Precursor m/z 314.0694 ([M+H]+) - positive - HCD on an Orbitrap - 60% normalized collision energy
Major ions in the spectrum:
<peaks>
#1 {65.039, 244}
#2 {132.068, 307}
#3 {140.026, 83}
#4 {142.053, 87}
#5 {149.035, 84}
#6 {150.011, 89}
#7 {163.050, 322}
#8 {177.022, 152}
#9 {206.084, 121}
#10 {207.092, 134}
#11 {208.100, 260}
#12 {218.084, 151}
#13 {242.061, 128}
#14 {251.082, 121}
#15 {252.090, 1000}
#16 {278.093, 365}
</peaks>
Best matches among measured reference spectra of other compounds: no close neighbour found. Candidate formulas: C7H14F3NO9 (+0.2 ppm), C16H12ClN3O2 (+1.0 ppm), C12H13FN3O4P (-2.1 ppm); 30 CHNOPSFCl formulas within 5 ppm. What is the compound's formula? C16H12ClN3O2. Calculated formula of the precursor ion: C16H13ClN3O2+. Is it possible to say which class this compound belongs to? Pyrazoles. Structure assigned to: 4-[5-amino-4-(4-chlorophenyl)-1H-pyrazol-1-yl]benzoic acid. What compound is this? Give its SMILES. Nc1c(-c2ccc(Cl)cc2)cnn1-c1ccc(C(=O)O)cc1.
